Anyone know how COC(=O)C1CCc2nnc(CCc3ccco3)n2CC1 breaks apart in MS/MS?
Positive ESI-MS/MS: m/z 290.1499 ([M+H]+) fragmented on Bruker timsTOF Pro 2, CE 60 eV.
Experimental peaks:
77.039; 3 = C6H5+ | 80.051; 3 | 81.034; 9 = C5H5O+ | 81.046; 4 | 82.053; 11 | 92.050; 6 | 95.050; 4 = C6H7O+ | 96.056; 3 = C4H6N3+ | 97.064; 8 = C6H9O+ | 107.061; 4 = C6H7N2+ | 108.057; 3 = C5H6N3+ | 121.065; 6 | 122.072; 100 = C6H8N3+ | 134.072; 14 = C7H8N3+ | 136.087; 10 = C7H10N3+ | 146.071; 3 = C8H8N3+ | 148.088; 28 = C8H10N3+ | 150.103; 21 = C8H12N3+
Collision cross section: 165.2
